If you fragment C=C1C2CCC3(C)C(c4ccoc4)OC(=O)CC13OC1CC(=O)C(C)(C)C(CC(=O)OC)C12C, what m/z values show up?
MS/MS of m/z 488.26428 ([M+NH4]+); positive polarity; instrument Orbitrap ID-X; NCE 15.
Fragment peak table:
mass      Intensity label
-----------------------------
439.21240 100       C26H31O6+
471.23846 96        C27H35O7+
411.21759 79        C25H31O5+
453.22818 39        C27H33O6+
377.19708 28        C21H29O6+
427.24869 22        C26H35O5+
425.23352 21        C26H33O5+
95.04888  8         C6H7O+
421.20270 6         C26H29O5+
261.11221 6         C15H17O4+
243.10223 5         C15H15O3+
